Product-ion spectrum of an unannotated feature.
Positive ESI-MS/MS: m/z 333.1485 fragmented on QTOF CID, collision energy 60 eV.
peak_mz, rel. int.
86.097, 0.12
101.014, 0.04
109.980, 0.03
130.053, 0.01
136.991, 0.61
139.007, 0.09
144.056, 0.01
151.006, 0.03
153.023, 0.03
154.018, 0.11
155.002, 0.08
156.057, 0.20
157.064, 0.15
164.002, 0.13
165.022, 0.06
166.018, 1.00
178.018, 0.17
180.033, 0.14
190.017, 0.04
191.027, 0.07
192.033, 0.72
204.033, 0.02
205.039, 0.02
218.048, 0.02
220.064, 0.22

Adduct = [M+H]+
Formula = C17H21ClN4O
Smiles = c1(C#N)nc(N2CCC(C(=O)N3CCCCC3)CC2)ccc1Cl
